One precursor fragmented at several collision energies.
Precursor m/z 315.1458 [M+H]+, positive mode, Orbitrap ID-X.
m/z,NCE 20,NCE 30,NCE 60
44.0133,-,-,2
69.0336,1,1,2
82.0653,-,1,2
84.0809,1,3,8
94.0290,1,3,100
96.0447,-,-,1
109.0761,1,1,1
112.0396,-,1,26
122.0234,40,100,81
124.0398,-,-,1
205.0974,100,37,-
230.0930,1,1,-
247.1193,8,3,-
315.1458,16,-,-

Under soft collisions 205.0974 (C11H13N2O2+) leads; under hard collisions 94.0290 (C5H4NO+) leads.
Formula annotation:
C16H18N4O3
Any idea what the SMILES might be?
O=C(c1cncc(O)c1)N1CCCCC1c1noc(C2CC2)n1
